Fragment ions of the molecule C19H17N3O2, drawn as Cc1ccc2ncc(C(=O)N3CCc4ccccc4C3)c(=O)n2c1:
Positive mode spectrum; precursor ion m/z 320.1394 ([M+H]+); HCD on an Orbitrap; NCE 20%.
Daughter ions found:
tall (above 30% of base peak): [132.0806 [C9H10N+] / 187.0502 [C10H7N2O2+] / 189.0658 [C10H9N2O2+] / 320.1394 [C19H18N3O2+]]
